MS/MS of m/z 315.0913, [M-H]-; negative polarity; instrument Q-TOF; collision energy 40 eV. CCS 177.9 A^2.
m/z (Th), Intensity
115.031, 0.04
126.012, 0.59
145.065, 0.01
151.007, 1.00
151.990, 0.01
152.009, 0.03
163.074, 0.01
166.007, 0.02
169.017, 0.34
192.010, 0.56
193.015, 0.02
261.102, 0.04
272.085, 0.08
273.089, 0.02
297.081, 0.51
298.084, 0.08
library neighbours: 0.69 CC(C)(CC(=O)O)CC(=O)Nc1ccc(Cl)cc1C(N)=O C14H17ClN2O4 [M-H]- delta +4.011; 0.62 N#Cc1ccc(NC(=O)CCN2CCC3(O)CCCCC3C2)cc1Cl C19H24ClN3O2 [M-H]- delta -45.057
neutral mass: 316.0979
candidate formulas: C14H18ClFN2O3 (-1.3 ppm), C17H17ClN2O2 (+2.3 ppm), C12H17FN4O3S (-6.2 ppm), C10H22ClFN4S2 (+8.6 ppm), C12H19F3O4S (+9.4 ppm); 60 CHNOPSFCl formulas within 10 ppm
formula: C17H17ClN2O2
smiles: c1(C)ccc(CCC(=O)Nc2ccc(Cl)cc2C(N)=O)cc1
name: 5-chloro-2-[3-(4-methylphenyl)propanamido]benzamide
